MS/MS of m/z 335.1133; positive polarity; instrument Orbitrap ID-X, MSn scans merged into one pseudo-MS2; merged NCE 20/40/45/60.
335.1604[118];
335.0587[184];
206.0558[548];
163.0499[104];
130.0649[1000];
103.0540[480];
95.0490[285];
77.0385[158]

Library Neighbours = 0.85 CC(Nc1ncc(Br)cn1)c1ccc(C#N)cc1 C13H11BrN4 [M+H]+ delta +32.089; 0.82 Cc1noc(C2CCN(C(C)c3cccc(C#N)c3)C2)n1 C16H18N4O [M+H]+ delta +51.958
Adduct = [M+H]+
Formula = C18H14N4O3
Smiles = CC(NC(=O)Nc1ccc2c(c1)C(=O)NC2=O)c1ccc(C#N)cc1
